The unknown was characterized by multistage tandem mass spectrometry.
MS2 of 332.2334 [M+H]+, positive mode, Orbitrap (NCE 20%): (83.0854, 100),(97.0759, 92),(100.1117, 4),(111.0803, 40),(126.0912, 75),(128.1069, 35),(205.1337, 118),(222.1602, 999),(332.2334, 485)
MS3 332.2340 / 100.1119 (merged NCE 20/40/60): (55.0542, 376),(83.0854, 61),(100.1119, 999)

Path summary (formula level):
C19H30N3O2+, minus C13H16N2O2 gives C6H14N+
FORMULA: C19H29N3O2
SMILES: O=C(CC1CCCC1)NC1CCC(c2nc(CC3CC3)no2)CC1
